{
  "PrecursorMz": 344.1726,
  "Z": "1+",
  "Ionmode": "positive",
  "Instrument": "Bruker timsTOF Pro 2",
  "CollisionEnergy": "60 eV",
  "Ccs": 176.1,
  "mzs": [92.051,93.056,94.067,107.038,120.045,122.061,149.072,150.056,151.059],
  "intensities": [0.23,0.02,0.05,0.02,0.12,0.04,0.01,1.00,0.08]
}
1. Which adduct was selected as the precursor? [M+H]+
2. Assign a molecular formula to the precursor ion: C17H22N5O3+
3. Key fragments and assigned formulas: 150.056 C8H8NO2+; 122.061 C7H8NO+; 120.045 C7H6NO+; 94.067 C6H8N+; 92.051 C6H6N+
4. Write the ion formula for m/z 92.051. C6H6N+
5. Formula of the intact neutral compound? C17H21N5O3
6. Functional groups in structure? amide; methoxy; aniline nitrogen; pyridine; piperazine; pyrimidine
7. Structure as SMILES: COc1ccnc(N2CCN(C(=O)c3ccc(C)n(C)c3=O)CC2)n1
8. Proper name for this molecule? 3-[4-(4-methoxypyrimidin-2-yl)piperazine-1-carbonyl]-1,6-dimethyl-1,2-dihydropyridin-2-one
